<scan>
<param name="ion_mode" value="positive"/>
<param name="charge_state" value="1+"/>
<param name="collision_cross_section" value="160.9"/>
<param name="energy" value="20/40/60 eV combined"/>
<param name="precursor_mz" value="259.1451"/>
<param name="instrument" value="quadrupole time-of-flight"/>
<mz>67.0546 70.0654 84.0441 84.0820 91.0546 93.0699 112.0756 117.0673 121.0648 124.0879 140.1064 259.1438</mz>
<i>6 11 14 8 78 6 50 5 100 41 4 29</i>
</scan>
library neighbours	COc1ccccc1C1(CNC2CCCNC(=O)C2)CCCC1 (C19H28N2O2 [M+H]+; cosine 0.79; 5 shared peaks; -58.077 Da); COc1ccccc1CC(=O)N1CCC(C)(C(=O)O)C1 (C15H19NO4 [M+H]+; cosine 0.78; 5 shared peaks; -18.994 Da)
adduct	[M+H-H2O]+
formula	C15H20N2O3
precursor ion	C15H19N2O2+
smiles	c1(CC(=O)NC2CCCCNC2=O)ccccc1OC
